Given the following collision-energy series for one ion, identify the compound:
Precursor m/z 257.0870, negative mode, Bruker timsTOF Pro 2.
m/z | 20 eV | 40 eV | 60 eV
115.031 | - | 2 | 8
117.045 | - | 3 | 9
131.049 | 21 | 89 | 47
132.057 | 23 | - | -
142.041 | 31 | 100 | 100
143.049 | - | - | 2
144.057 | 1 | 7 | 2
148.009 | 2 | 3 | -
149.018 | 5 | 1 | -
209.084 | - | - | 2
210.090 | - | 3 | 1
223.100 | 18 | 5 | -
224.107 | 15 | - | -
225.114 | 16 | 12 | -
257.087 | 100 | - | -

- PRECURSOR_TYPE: [M-H]-
- Formula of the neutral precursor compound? C13H14N4S
- Enter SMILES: C(Nc1nc2ccccc2[nH]1)c1csc(CC)n1
